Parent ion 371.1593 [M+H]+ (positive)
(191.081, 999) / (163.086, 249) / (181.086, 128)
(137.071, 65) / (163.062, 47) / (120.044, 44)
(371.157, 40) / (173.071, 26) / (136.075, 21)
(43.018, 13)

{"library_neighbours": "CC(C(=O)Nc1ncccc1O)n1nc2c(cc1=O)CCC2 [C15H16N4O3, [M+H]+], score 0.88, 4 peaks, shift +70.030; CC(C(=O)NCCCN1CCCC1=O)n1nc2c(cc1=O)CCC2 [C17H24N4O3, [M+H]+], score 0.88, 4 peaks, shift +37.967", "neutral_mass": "370.1529", "formula": "C20H22N2O5", "fragments": "191.081 C10H11N2O2+; 181.086 C10H13O3+; 163.086 C9H11N2O+; 163.062 C9H9NO2+; 137.071 C7H9N2O+", "smiles": "COc1ccc(C(=O)CCNc2ccc3c(c2)OC(C)C(=O)N3)cc1OC", "instrument": "Orbitrap ID-X", "collision_energy": "merged NCE 15/20/60"}
